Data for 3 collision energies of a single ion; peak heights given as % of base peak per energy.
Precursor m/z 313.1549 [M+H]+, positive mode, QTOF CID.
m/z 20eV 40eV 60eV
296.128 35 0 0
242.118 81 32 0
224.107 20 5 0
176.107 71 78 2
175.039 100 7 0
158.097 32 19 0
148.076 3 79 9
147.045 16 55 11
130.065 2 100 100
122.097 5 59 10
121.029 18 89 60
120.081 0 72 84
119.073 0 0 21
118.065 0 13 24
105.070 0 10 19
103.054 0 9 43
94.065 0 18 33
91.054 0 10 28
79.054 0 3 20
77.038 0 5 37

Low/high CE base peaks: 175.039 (C10H7O3+) / 130.065 (C9H8N+).
{"fragments": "296.128 C18H18NO3+, 242.118 C15H16NO2+, 224.107 C15H14NO+, 176.107 C11H14NO+, 175.039 C10H7O3+, 158.097 C11H12N+, 148.076 C9H10NO+, 147.045 C9H7O2+", "formula": "C18H20N2O3", "smiles": "CCc1ccccc1NC(=O)CCOc1ccccc1C(N)=O"}
